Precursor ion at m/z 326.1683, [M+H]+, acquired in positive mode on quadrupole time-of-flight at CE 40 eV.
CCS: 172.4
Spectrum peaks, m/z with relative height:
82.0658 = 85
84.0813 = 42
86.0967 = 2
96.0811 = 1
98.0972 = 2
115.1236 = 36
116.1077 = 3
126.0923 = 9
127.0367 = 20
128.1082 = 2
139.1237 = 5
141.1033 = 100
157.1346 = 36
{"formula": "C16H21F2N3O2", "rdbe": "7", "smiles": "C1(CN(C)C(=O)NCc2cc(F)ccc2F)CCN(C(C)=O)C1", "name": "3-[(1-acetylpyrrolidin-3-yl)methyl]-1-[(2,5-difluorophenyl)methyl]-3-methylurea"}
